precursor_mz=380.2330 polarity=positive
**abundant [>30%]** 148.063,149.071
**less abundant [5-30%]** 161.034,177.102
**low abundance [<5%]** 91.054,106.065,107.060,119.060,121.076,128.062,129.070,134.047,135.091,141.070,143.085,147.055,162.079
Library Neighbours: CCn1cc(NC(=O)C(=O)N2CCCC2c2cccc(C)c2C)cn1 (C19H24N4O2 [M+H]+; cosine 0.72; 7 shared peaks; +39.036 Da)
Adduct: [M+H]+
Neutral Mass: 379.2260
Formula: C23H29N3O2
Rdbe: 11
Smiles: CCN(C)c1ccccc1NC(=O)N1CC2(CCOCC2)C1c1ccccc1
Instrument: Orbitrap ID-X
Collision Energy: NCE 60%
